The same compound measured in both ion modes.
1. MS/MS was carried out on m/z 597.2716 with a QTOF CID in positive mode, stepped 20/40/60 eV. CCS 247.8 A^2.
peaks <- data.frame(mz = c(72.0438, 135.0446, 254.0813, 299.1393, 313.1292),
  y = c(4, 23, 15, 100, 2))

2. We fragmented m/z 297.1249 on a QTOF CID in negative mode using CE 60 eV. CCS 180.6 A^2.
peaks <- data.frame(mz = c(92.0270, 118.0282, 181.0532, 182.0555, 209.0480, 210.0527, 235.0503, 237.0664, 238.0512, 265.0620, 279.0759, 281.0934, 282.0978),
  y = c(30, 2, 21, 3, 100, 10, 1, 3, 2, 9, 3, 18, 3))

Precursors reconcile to 298.1322 from 597.2716 as [2M+H]+, 298.1322 from 297.1249 as [M-H]-.
FORMULA	C17H18N2O3
FRAGMENTS	from the [2M+H]+ precursor, 299.1393 C17H19N2O3+, 254.0813 C15H12NO3+, 135.0446 C8H7O2+, 72.0438 C3H6NO+
SMILES	c1cc(C(=O)N(C)C)ccc1NC(=O)c1ccc(OC)cc1
